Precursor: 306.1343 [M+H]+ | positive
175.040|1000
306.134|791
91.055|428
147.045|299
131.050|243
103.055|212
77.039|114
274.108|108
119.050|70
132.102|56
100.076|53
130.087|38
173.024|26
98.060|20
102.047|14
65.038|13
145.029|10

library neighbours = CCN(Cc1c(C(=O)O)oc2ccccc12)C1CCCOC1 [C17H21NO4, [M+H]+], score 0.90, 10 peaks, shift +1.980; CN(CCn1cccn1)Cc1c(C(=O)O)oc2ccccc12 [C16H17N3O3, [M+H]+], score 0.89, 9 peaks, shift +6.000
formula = C16H19NO5
fragments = 274.108 C15H16NO4+; 175.040 C10H7O3+; 147.045 C9H7O2+; 131.050 C9H7O+; 119.050 C8H7O+; 103.055 C8H7+; 91.055 C7H7+; 77.039 C6H5+
smiles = COCC1COCCN1Cc1c(C(=O)O)oc2ccccc12
name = 3-{[3-(methoxymethyl)morpholin-4-yl]methyl}-1-benzofuran-2-carboxylic acid
instrument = Bruker timsTOF Pro 2
collision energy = stepped 20/40/60 eV
ccs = 165.2
